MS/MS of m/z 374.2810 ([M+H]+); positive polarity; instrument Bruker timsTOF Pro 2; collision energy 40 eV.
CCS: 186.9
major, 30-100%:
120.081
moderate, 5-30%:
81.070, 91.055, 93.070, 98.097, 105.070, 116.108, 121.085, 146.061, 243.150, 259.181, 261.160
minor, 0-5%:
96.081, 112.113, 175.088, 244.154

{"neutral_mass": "373.2729", "precursor_ion": "C22H36N3O2+", "fragments": "261.160 C15H21N2O2+, 243.150 C15H19N2O+, 146.061 C9H8NO+, 120.081 C8H10N+, 98.097 C6H12N+, 93.070 C7H9+, 91.055 C7H7+, 81.070 C6H9+", "diagnostic_ions": "91.055 = benzyl/tropylium", "formula": "C22H35N3O2", "rdbe": "7", "groups": "alcohol; tertiary amine; urea; benzene ring; piperidine", "smiles": "CC1CC(C)CN(Cc2ccc(CNC(=O)NCC3CCC(O)C3)cc2)C1"}
